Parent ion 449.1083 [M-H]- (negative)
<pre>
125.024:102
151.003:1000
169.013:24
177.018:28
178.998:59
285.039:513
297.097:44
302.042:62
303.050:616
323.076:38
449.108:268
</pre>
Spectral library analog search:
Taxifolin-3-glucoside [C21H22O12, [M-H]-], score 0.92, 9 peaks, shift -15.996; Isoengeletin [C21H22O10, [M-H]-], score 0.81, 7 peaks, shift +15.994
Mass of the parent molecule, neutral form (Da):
450.1162
Formulas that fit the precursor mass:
C15H23FN6O5S2 (+0.1 ppm), C21H22O11 (-1.4 ppm), C17H18F4N4O6 (-1.5 ppm); 167 CHNOPSFCl formulas within 5 ppm
Which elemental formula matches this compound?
C21H22O11
Top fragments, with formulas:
303.050 C15H11O7-, 285.039 C15H9O6-, 151.003 C7H3O4-
Which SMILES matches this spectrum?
CC1OC(OC2C(=O)c3c(O)cc(O)cc3OC2c2ccc(O)c(O)c2)C(O)C(O)C1O
Source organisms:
Smilax glabra, Vitis vinifera, Hypericum perforatum, Engelhardia roxburghiana and 18 more
Instrument:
Orbitrap ID-X
CE:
NCE 20
